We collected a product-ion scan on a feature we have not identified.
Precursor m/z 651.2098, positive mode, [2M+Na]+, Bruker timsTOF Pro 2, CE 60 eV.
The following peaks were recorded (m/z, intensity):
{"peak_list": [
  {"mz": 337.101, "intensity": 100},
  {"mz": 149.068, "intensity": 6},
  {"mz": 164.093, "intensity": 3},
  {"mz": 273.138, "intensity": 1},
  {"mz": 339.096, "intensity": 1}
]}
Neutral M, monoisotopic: 314.1100
Which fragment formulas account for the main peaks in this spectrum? 149.068 C6H10N2NaO+
What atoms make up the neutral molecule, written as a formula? C14H19FN2O3S
Q: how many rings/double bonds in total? 6
Inferred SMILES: CCC1C(=O)NCCCN1S(=O)(=O)Cc1cccc(F)c1
